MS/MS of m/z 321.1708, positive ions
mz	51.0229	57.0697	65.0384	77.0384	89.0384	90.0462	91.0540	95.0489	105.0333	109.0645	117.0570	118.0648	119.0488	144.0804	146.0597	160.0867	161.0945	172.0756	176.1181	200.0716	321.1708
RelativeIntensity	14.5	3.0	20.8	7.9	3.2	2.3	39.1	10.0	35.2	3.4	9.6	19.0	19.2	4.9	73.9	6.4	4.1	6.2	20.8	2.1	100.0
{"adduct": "[M+H]+", "formula": "C19H20N4O", "diagnostic_ions": "91.0540 = benzyl/tropylium, 77.0384 = phenyl, 57.0697 = butyl cation", "smiles": "CC(C)(C)c1cn2nc(C(=O)N3Cc4ccccc4C3)ccc2n1", "instrument": "Orbitrap ID-X, MSn scans merged into one pseudo-MS2", "collision_energy": "stepped or merged NCE 20/40/45/60"}
